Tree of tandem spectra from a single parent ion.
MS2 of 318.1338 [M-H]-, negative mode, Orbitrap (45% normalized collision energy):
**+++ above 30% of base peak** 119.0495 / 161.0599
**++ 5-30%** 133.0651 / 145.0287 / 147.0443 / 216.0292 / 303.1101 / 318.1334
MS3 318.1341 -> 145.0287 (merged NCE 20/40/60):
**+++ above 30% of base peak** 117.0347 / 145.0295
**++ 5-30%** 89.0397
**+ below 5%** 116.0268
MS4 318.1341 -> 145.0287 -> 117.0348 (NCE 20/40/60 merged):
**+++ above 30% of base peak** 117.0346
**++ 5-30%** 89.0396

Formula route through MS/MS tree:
C17H20NO5- -(C8H15NO3)-> C9H5O2- -(CO)-> C8H5O-
FORMULA	C17H21NO5
SMILES	CCOCCCN1C(=O)C(O)=C(C(C)=O)C1c1ccc(O)cc1
NAME	4-acetyl-1-(3-ethoxypropyl)-3-hydroxy-5-(4-hydroxyphenyl)-1,5-dihydro-2H-pyrrol-2-one
